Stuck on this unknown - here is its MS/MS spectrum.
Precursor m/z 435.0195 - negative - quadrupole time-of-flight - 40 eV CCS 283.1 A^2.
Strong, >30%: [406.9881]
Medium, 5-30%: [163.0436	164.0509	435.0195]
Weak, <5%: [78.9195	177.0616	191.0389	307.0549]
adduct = [M-H]-
diagnostic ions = 78.9195 = bromide
formula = C19H18BrFN2O2S
rdbe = 11
groups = amide; lactam; benzene ring; thiophene; aryl fluoride; aryl bromide
smiles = O=C1CCc2cc(C(=O)NCC3(c4ccc(Br)s4)CCC3)c(F)cc2N1
name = N-{[1-(5-bromothiophen-2-yl)cyclobutyl]methyl}-7-fluoro-2-oxo-1,2,3,4-tetrahydroquinoline-6-carboxamide
